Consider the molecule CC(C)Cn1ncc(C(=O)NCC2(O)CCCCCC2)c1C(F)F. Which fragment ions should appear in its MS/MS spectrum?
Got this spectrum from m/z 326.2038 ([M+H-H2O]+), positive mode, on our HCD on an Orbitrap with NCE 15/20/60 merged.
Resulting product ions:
57.0697 : 7%, 67.0540 : 27%, 122.0346 : 8%, 145.0205 : 100%, 198.1037 : 7%, 201.0834 : 68%, 306.1979 : 5%, 326.2037 : 76%
